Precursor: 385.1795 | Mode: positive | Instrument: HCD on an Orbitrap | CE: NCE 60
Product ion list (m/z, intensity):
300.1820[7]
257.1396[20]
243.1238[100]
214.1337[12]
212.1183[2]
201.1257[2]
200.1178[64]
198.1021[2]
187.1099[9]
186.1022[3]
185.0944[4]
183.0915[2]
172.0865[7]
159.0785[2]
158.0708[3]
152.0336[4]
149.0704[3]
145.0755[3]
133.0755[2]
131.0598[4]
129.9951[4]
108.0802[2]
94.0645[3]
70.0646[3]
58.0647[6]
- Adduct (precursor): [M+H]+
- Give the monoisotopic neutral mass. 384.1732
- Determine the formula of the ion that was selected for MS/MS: C19H25N6OS+
- What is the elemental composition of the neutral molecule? C19H24N6OS
- What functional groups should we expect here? amide, tertiary amine, aniline nitrogen, pyrrolidine, thiazole, pyrimidine
- Propose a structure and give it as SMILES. CN1CC(c2ccnc(N3CCCC3)n2)C2(C1)CN(C(=O)c1nccs1)C2
- Identify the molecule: 6-methyl-8-[2-(pyrrolidin-1-yl)pyrimidin-4-yl]-2-(1,3-thiazole-2-carbonyl)-2,6-diazaspiro[3.4]octane
